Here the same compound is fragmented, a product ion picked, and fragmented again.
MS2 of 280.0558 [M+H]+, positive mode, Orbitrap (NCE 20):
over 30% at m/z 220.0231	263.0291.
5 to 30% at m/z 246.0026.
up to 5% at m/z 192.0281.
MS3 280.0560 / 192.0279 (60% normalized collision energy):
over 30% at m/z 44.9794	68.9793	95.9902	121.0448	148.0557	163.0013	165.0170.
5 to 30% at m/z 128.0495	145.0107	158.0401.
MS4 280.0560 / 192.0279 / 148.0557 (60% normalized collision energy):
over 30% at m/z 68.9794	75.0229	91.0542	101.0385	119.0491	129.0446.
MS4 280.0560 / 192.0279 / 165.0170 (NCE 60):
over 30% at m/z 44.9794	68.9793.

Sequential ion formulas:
C12H11FN3O2S+, minus C2H4N2O2 gives C10H7FNS+, minus CS gives C9H7FN+
C12H11FN3O2S+, minus C2H4N2O2 gives C10H7FNS+, minus CHN gives C9H6FS+
Question: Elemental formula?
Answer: C12H10FN3O2S
Question: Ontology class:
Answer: Organoheterocyclic compounds > Thiophenes > Thiophene carboxylic acids and derivatives
Question: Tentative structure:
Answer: O=C(N)Nc1sc(-c2ccc(F)cc2)cc1C(N)=O
Question: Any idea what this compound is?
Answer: TPCA-1
